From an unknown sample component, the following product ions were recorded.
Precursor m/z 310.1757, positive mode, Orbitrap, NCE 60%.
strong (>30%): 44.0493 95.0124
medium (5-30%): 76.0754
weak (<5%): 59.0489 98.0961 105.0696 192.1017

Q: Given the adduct [M+H]+, what is the neutral mass? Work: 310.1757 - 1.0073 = 309.1684 Da.
The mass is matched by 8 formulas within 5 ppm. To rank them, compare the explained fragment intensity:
C15H23N3O4 -1.4 ppm, 100%
C10H24ClN7O2 +1.4 ppm, 39%
C9H24N7O3P +1.9 ppm, 39%
C13H25F2N3OS -0.7 ppm, 38%
We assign C15H23N3O4, which fits the MS/MS peaks best (-1.4 ppm; RDBE = 6).
Product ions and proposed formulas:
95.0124 C5H3O2+, loss of C10H21N3O2
76.0754 C3H10NO+, loss of C12H14N2O3
44.0493 C2H6N+, loss of C13H18N2O4
Fragment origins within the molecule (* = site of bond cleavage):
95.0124 *C(=O)c1ccoc1
76.0754 *NCCOC
Note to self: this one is COCCNC(=O)NCC1CCN(C(=O)c2ccoc2)CC1, C15H23N3O4.
